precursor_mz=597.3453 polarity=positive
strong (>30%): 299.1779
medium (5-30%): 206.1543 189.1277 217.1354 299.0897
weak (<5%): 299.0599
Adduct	[2M+H]+
Neutral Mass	298.1681
Formula	C18H22N2O2
Precursor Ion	C36H45N4O4+
Smiles	COc1cccc(CC2CCN(C(=O)c3ccc[nH]3)CC2)c1
Instrument	Bruker timsTOF Pro 2
Collision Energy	40 eV
Ccs	238.8
